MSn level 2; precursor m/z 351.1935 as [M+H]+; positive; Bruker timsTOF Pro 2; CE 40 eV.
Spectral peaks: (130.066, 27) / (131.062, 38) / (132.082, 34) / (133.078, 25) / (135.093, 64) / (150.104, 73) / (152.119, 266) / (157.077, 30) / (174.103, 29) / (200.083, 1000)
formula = C19H22N6O
smiles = Cc1cc(NC(=O)N2CCC(c3ccn[nH]3)CC2)nn1-c1ccccc1
